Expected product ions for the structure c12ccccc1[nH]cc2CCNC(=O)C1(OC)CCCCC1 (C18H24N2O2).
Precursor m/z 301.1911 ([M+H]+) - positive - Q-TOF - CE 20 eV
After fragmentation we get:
Short [0-5%] at m/z 81.0704 [C6H9+],301.1921 [C18H25N2O2+].
Medium [5-30%] at m/z 109.0653 [C7H9O+],113.0966 [C7H13O+],126.0919 [C7H12NO+],161.1084 [C10H13N2+],224.1439,241.1709 [C16H21N2+],252.1392 [C17H18NO+].
Tall [30-100%] at m/z 144.0815 [C10H10N+],187.0873 [C11H11N2O+],269.1653 [C17H21N2O+].
CCS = 167.9
